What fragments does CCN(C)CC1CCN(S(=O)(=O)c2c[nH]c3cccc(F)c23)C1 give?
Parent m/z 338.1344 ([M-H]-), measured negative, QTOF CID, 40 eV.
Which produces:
peaks <- data.frame(masses = c(113.0271, 133.0334, 149.0284, 196.9952, 338.1329),
  heights = c(6, 100, 42, 33, 12),
  assignment = c("C8H3N-", "C5H9O2S-", NA, "C8H4FNO2S-", "C16H21FN3O2S-"))
Ion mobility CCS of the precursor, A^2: 172.3
